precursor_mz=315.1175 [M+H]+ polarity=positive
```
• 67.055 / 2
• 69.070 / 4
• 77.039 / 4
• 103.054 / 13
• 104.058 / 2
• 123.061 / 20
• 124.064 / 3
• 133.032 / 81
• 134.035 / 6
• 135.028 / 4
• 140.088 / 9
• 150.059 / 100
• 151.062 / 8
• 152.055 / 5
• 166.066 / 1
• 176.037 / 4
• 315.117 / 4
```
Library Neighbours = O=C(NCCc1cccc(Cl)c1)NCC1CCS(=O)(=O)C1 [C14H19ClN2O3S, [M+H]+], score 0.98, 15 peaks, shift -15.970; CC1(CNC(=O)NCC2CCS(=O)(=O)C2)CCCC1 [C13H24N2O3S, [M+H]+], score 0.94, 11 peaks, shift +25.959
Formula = C14H19FN2O3S
Fragments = 150.059 C5H12NO2S+; 140.088 C8H11FN+; 133.032 C5H9O2S+; 123.061 C8H8F+; 103.054 C8H7+
Diagnostic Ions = 77.039 = phenyl
Smiles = C(Cc1cccc(F)c1)NC(=O)NCC1CCS(=O)(=O)C1
Instrument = Bruker timsTOF Pro 2
Collision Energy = stepped 20/40/60 eV
Ccs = 165.6
